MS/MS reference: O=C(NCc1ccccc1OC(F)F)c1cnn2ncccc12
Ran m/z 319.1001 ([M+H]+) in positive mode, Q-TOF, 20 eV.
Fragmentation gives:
# m/e|Rel. Int.|annotation
107.049|24|C7H7O+
109.045|32|C7H6F+
134.060|539|C8H8NO+
146.035|786|C7H4N3O+
150.046|50|
157.046|161|C8H7F2O+
319.100|999|C15H13F2N4O2+
